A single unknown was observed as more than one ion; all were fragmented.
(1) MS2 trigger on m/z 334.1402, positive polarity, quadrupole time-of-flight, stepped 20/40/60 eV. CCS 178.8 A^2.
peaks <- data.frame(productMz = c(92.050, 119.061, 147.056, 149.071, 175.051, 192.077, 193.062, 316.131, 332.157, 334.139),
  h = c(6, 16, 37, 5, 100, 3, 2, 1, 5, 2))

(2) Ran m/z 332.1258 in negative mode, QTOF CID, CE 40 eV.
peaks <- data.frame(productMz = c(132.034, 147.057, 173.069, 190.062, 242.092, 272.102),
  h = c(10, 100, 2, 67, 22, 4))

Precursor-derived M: 333.1329 from 334.1402 as [M+H]+; 333.1331 from 332.1258 as [M-H]-.
- Which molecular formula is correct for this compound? C16H19N3O5
- Assigned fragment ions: from the [M-H]- precursor, 272.102 C14H14N3O3-, 242.092 C13H12N3O2-, 190.062 C9H8N3O2-, 147.057 C8H7N2O-, 132.034 C7H4N2O-
- What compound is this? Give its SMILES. Cn1c(=O)[nH]c2ccc(C(=O)NC3(CC(=O)O)CCOCC3)cc21
- Identified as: 2-[4-(3-methyl-2-oxo-2,3-dihydro-1H-1,3-benzodiazole-5-amido)oxan-4-yl]acetic acid
